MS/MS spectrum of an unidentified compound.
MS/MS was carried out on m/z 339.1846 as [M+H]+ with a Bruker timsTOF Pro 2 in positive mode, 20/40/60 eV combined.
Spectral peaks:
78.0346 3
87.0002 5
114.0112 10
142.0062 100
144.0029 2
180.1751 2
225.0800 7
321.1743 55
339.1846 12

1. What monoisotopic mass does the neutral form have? 338.1761
2. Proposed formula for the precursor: C18H28ClN2O2+
3. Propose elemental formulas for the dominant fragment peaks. 321.1743 C18H26ClN2O+; 225.0800 C11H14ClN2O+; 142.0062 C6H5ClNO+; 114.0112 C5H5ClN+; 78.0346 C5H4N+
4. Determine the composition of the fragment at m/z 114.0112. C5H5ClN+
5. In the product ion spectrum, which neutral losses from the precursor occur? H2O (water) to 321.1743
6. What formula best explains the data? C18H27ClN2O2
7. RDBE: 6
8. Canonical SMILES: CC1CCC(O)C(C2CCCCN2C(=O)c2cc(Cl)cn2C)C1
